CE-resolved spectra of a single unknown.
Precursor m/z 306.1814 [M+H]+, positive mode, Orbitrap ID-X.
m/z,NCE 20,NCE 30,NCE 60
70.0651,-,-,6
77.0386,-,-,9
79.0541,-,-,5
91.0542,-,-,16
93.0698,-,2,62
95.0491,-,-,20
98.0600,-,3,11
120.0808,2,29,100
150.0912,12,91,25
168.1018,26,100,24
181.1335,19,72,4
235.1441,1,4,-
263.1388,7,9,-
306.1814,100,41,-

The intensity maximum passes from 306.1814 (C16H24N3O3+) at low energy to 120.0808 (C8H10N+) at high energy.
1. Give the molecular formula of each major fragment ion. 181.1335 C10H17N2O+; 150.0912 C9H12NO+; 120.0808 C8H10N+; 98.0600 C5H8NO+; 95.0491 C6H7O+; 91.0542 C7H7+
2. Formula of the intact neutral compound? C16H23N3O3
3. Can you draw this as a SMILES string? COc1c(C)cnc(CN(C)C(=O)C2CC(=O)N(C)C2)c1C
